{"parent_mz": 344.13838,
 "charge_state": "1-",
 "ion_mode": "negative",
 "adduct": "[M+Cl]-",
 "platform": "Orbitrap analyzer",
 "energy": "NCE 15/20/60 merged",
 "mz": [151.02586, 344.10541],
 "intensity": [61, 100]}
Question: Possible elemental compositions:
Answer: C15H23N3O4 (+0.4 ppm), C10H24ClN7O2 (+3.2 ppm), C8H20F5N7 (-3.4 ppm), C16H24FN3S (+4.8 ppm); 11 CHNOPSFCl formulas within 5 ppm
Question: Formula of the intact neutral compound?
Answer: C15H23N3O4
